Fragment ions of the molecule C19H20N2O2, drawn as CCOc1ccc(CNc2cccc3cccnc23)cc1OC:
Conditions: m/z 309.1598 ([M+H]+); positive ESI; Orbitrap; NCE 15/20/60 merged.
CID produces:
165.0910 999 C10H13O2+
137.0595 861 C8H9O2+
122.0359 166 C7H6O2+
94.0410 92 C6H6O+
66.0461 22
